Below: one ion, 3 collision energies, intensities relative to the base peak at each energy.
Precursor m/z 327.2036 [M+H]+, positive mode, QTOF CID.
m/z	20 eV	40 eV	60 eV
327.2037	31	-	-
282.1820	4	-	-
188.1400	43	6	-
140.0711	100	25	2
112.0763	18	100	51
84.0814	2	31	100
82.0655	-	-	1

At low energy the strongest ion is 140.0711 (C7H10NO2+), but at high energy 84.0814 (C5H10N+) outgrows it.
FRAGMENTS	188.1400 C8H18N3O2+, 140.0711 C7H10NO2+, 112.0763 C6H10NO+, 84.0814 C5H10N+
FORMULA	C15H26N4O4
SMILES	CN(CC(N)=O)CC1CN(C(=O)CN2CCCCC2=O)CCO1
